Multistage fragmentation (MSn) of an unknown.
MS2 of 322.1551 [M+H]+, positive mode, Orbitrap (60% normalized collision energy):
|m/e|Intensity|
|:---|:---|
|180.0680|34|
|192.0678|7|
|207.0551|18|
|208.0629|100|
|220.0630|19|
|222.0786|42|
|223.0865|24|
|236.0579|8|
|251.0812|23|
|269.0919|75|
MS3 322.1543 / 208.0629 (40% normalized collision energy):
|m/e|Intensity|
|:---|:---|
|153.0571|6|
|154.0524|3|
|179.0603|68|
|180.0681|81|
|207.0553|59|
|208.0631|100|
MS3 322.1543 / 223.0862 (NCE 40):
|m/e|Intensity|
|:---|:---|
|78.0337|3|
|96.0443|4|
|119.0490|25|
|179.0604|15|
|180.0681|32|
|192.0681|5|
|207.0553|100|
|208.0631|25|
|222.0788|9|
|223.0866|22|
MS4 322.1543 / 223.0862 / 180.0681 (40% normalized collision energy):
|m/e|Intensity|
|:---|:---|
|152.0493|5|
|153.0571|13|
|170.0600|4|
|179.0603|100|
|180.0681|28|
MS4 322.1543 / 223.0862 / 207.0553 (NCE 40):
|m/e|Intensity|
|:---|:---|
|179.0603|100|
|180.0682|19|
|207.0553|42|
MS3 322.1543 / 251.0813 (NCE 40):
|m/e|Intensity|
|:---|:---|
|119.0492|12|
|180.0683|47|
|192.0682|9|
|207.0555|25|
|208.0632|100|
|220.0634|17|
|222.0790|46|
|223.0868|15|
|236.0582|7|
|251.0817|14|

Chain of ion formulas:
C19H20N3O2+, minus C6H12NO gives C13H8N2O+
C19H20N3O2+, minus C5H9NO gives C14H11N2O+, minus C2H3O gives C12H8N2+
C19H20N3O2+, minus C5H9NO gives C14H11N2O+, minus CH4 gives C13H7N2O+
C19H20N3O2+, minus C4H9N gives C15H11N2O2+
{"formula": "C19H19N3O2", "smiles": "COc1ccc(-c2c(C(=O)N3CCCC3)nc3ccccn23)cc1", "name": "1-[3-(4-METHOXYPHENYL)IMIDAZO[1,2-A]PYRIDINE-2-CARBONYL]PYRROLIDINE"}
